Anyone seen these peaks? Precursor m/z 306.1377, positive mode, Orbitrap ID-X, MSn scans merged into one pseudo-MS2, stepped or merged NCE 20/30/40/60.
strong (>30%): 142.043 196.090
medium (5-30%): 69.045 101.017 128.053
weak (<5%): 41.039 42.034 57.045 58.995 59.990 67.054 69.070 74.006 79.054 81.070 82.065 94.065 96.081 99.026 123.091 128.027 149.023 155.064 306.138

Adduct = [M+H]+
Formula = C14H19N5OS
Smiles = Cc1cnc(OCC2CCCN(c3nc(C)ns3)C2)nc1
